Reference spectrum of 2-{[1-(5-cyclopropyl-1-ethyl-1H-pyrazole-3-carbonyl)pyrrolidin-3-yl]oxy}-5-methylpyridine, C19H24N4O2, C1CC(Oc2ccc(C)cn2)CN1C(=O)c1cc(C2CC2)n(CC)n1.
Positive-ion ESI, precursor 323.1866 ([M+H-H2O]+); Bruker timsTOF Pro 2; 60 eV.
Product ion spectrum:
132.0450, int 100 C8H6NO+; 116.0502, int 33 C8H6N+; 255.1500, int 24; 102.0472, int 14; 77.0396, int 11 C6H5+; 89.0395, int 9; 131.0614, int 8 C8H7N2+; 97.1019, int 5
CCS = 194.1
